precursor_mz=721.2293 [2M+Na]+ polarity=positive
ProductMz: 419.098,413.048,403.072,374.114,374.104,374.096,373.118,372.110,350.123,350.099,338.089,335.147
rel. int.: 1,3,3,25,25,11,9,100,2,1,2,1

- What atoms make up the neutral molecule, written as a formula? C17H20ClN3O3
- Instrument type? Bruker timsTOF Pro 2
- Energy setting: 60 eV
- CCS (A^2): 257.0
